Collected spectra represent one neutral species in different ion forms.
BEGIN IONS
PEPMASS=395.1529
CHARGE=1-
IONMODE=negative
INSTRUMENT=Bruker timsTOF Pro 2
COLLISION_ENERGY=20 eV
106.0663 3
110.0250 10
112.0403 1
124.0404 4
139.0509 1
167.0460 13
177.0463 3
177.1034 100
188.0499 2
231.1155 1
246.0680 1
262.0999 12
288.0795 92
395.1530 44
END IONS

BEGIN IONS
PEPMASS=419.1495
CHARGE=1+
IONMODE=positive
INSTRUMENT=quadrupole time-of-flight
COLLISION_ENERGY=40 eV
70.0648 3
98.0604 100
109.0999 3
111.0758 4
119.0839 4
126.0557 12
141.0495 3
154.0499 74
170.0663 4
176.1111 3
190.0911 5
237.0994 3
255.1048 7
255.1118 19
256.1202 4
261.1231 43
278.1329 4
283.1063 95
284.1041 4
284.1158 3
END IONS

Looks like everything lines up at 396.1602 from 395.1529 as [M-H]-; 396.1603 from 419.1495 as [M+Na]+ neutral.
{"formula": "C21H21FN4O3", "fragments": "from the [M-H]- precursor, 288.0795 C14H11FN3O3-, 262.0999 C13H13FN3O2-, 177.1034 C10H13N2O-, 124.0404 C6H6NO2-, 110.0250 C5H4NO2-", "smiles": "Cc1ccc(NC(=O)CN(C)C(=O)CCc2nc(-c3ccc(F)cc3)no2)cc1", "name": "3-[3-(4-fluorophenyl)-1,2,4-oxadiazol-5-yl]-N-methyl-N-{[(4-methylphenyl)carbamoyl]methyl}propanamide"}
